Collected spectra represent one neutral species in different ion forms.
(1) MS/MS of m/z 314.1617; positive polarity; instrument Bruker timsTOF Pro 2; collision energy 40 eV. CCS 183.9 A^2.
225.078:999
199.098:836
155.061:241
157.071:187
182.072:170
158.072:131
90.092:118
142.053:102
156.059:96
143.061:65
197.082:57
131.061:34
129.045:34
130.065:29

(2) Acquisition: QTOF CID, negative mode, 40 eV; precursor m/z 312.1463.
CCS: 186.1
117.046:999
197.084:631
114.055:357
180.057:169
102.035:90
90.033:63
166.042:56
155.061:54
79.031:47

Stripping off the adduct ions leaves 313.1544 from 314.1617 as [M+H]+; 313.1536 from 312.1463 as [M-H]-.
{"formula": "C16H19N5O2", "fragments": "from the [M+H]+ precursor, 225.078 C12H9N4O+; 199.098 C11H11N4+; 182.072 C11H8N3+; 155.061 C10H7N2+; 90.092 C4H12NO+", "smiles": "CCC(CO)NC(=O)Nc1cc(C)n(-c2cccc(C#N)c2)n1"}
